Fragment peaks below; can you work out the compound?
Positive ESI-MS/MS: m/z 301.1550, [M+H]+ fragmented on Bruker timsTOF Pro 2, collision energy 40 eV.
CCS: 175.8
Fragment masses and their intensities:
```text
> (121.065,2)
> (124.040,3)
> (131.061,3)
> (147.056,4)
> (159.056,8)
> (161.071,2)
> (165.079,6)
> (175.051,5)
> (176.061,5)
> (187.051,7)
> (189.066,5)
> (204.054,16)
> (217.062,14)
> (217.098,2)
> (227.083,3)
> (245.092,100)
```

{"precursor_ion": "C17H21N2O3+", "fragments": "245.092 C13H13N2O3+, 217.062 C11H9N2O3+, 204.054 C10H8N2O3+", "neutral_losses": "C4H8 (butene) to 245.092", "formula": "C17H20N2O3", "rdbe": "9", "smiles": "CC(C)Cn1nc(-c2ccc3c(c2)OCCCO3)ccc1=O"}
